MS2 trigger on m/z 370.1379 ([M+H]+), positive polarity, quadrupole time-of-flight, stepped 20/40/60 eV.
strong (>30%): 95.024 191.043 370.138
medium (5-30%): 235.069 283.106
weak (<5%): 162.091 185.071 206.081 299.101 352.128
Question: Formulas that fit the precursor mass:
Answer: C10H18F3N9OS (-0.2 ppm), C17H18F3N3O3 (+1.6 ppm), C22H21ClFNO (+2.9 ppm), C21H21FNO2P (+3.3 ppm), C13H14F3N9O (+8.9 ppm); 93 CHNOPSFCl formulas within 10 ppm
Question: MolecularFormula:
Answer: C17H18F3N3O3
Question: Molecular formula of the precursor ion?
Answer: C17H19F3N3O3+
Question: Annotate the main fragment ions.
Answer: 235.069 C9H10F3N2O2+, 191.043 C7H6F3N2O+, 95.024 C4H3N2O+
Question: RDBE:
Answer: 9
Question: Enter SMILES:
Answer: O=C(c1cnn(CCC(F)(F)F)c1)N1CCOC(c2cccc(O)c2)C1
